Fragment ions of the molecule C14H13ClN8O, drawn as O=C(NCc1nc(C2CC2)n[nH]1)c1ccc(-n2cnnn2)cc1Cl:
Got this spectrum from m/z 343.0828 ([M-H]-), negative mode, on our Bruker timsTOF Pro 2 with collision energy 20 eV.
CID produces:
| mass | height | ion |
| :--- | :--- | :--- |
| 115.0305 | 3 |  |
| 137.0819 | 8 | C6H9N4- |
| 151.0067 | 36 |  |
| 163.0613 | 16 | C7H7N4O- |
| 176.0017 | 11 |  |
| 194.0125 | 100 |  |
| 206.0123 | 3 |  |
| 252.0895 | 2 |  |
| 259.0389 | 2 | C12H8ClN4O- |
| 279.1009 | 28 |  |
| 287.0726 | 6 |  |
| 288.0652 | 3 |  |
| 307.1074 | 15 | C14H11N8O- |
| 315.0782 | 31 |  |
| 343.0843 | 17 | C14H12ClN8O- |
